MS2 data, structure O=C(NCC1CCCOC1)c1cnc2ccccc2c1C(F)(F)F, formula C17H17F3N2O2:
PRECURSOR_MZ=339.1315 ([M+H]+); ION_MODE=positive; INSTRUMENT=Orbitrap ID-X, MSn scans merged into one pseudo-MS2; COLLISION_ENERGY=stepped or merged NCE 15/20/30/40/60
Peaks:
81.0695 (27, C6H9+), 99.0802 (25, C6H11O+), 146.0598 (28), 148.0553 (58), 149.0196 (54), 154.0285 (364, C10H4NO+), 169.0259 (140), 176.0306 (144, C10H4F2N+), 176.0504 (146), 178.0459 (39, C10H6F2N+), 194.0409 (24), 196.0366 (962, C10H5F3N+), 198.0521 (317, C10H7F3N+), 224.0317 (601, C11H5F3NO+), 226.0474 (42, C11H7F3NO+), 339.1314 (999, C17H18F3N2O2+)
